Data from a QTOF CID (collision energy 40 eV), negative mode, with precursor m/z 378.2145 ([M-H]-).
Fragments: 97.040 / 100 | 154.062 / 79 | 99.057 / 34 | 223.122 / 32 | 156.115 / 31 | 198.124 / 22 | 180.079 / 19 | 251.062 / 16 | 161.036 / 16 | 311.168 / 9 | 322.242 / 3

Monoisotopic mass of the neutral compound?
379.2220
What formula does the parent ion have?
C18H28N5O4-
Fragment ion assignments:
223.122 C10H15N4O2-, 198.124 C9H16N3O2-, 180.079 C8H10N3O2-, 161.036 C8H5N2O2-, 156.115 C7H14N3O-, 154.062 C6H8N3O2-, 99.057 C4H7N2O-, 97.040 C4H5N2O-
What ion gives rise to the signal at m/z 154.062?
C6H8N3O2-
Which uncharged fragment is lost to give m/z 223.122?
C8H13NO2
Which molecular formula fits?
C18H29N5O4
Count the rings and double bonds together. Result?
7
List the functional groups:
amide, tertiary amine, piperazine
Translate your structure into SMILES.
Cc1cc(NC(=O)CN2CCN(C(=O)CNC(=O)CCC(C)C)CC2)no1
Structure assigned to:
4-methyl-N-[2-(4-{[(5-methyl-1,2-oxazol-3-yl)carbamoyl]methyl}piperazin-1-yl)-2-oxoethyl]pentanamide
